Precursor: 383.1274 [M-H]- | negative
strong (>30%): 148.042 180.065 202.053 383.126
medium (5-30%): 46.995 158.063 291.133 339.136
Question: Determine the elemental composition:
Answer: C17H24N2O6S
Question: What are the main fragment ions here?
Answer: 339.136 C16H23N2O4S-; 291.133 C15H19N2O4-; 202.053 C8H12NO3S-; 180.065 C9H10NO3-; 158.063 C7H12NOS-; 148.042 C5H10NO2S-; 46.995 CH3S-
Question: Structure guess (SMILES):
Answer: C(CCSC)(NC(=O)CCNC(=O)c1ccc(OC)c(OC)c1)C(=O)O
Question: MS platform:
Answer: Orbitrap ID-X
Question: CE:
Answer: NCE 20
